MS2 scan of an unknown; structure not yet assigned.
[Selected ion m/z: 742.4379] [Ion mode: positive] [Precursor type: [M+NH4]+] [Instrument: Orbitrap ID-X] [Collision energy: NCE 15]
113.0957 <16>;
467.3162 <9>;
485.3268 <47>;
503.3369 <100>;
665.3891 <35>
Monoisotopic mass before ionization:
724.4034
Formula, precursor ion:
C38H64NO13+
Fragment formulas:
665.3891 C36H57O11+; 503.3369 C30H47O6+; 485.3268 C30H45O5+; 467.3162 C30H43O4+; 113.0957 C7H13O+
Which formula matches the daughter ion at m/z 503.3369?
C30H47O6+
Identify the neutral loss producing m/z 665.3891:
C2H7NO2
Formula:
C38H60O13
What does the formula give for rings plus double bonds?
9
Ontology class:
Steroidal glycosides
Groups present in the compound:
ester, ketone, alcohol, glycoside, steroid-type tetracycle
Propose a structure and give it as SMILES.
C12CC=C3C(CC(O)C(OC4OC(CO)C(O)C(O)C4O)C3(C)C)C1(C)C(=O)CC1(C)C(C(C)(O)C(=O)CCC(C)(C)OC(C)=O)C(O)CC21C
